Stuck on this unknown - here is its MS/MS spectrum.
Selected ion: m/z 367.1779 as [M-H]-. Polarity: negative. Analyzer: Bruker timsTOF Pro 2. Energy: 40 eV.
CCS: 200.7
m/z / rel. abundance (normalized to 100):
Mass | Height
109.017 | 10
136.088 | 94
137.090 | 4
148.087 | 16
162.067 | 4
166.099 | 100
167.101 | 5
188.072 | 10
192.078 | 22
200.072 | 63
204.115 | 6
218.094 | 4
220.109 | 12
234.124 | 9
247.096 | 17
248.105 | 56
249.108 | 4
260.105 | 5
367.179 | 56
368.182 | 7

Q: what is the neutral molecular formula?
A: C20H24N4O3
Q: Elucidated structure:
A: O=C(Nc1cc(C2CCOCC2)[nH]n1)C1CC(=O)N(Cc2ccccc2)C1
Q: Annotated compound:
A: 1-benzyl-N-[5-(oxan-4-yl)-1H-pyrazol-3-yl]-5-oxopyrrolidine-3-carboxamide
